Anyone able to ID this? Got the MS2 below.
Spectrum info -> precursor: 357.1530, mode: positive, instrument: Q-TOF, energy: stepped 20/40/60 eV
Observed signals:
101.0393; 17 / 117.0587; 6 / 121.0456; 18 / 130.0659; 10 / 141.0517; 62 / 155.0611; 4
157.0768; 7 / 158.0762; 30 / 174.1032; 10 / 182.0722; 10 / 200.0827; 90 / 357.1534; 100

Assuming [M+H]+, what neutral mass results? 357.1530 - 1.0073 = 356.1457 Da.
There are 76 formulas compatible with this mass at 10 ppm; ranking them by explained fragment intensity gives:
C19H18F2N4O +2.4 ppm, 89%
C16H19F3N4O2 -0.8 ppm, 85%
C11H17FN10O3 -3.3 ppm, 85%
Scoring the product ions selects C19H18F2N4O (mass error +2.4 ppm, RDBE 12).
Which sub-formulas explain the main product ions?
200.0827 C11H10N3O+, loss of C8H9F2N
141.0517 C8H7F2+, loss of C11H12N4O
Suggested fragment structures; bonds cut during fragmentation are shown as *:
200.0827 *C(=O)Nc1nn(C)cc1-c1ccccc1
141.0517 *CCc1cc(F)cc(F)c1
Output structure C(=O)(NCCc1cc(F)cc(F)c1)Nc1nn(C)cc1-c1ccccc1, formula C19H18F2N4O.
